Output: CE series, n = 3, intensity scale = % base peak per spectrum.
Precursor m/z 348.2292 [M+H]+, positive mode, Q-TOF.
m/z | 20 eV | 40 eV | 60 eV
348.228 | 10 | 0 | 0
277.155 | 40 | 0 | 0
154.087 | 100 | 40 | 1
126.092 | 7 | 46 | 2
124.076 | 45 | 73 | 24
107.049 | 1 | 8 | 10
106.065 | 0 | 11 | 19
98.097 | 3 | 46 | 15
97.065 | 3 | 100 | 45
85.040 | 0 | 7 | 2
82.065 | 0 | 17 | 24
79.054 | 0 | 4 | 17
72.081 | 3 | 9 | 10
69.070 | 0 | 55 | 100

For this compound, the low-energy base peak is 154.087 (C8H12NO2+) and the high-energy base peak is 69.070 (C5H9+).
FRAGMENTS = 277.155 C15H21N2O3+; 154.087 C8H12NO2+; 126.092 C7H12NO+; 124.076 C7H10NO+; 107.049 C7H7O+; 106.065 C7H8N+; 98.097 C6H12N+; 97.065 C6H9O+
FORMULA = C19H29N3O3
SMILES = Cc1ccc(C(CNC(=O)CNC(=O)C2CCCC2)N2CCCC2)o1
